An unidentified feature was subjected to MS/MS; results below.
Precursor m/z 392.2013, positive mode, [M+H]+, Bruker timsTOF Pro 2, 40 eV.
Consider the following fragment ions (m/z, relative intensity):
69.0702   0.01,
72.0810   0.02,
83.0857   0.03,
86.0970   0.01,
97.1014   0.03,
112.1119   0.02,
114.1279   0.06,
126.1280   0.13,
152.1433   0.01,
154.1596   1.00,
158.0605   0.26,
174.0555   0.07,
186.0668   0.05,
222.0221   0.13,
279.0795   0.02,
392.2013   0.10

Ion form [M+H]+; neutral M computed as 392.2013 - 1.0073 = 391.1940.
Tolerance 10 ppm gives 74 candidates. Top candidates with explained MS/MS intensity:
C25H26FNO2 -1.9 ppm, 89%
C12H31ClFN7O2S +2.0 ppm, 91%
C18H23F2N7O +2.1 ppm, 95%
C11H31FN7O3PS +2.4 ppm, 92%
C20H29N3O3S +2.7 ppm, 99%
Fragment-based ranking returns C20H29N3O3S; error = +2.7 ppm, RDBE = 8.
Assigned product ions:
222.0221 C10H8NO3S+, loss of C10H22N2
158.0605 C10H8NO+, loss of C10H22N2O2S
154.1596 C10H20N+, loss of C10H10N2O3S
126.1280 C8H16N+, loss of C12H14N2O3S
114.1279 C7H16N+, loss of C13H14N2O3S
97.1014 C7H13+, loss of C13H17N3O3S
Putative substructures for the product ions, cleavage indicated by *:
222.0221 *S(=O)(=O)c1ccc(-c2coc(C)n2)cc1
158.0605 *c1ccc(-c2coc(C)n2)cc1
154.1596 *C(C)CN1CC(C)CC(C)C1
126.1280 *CN1CC(C)CC(C)C1
Solution: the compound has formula C20H29N3O3S and SMILES Cc1nc(-c2ccc(S(=O)(=O)NC(C)CN3CC(C)CC(C)C3)cc2)co1.
Stereo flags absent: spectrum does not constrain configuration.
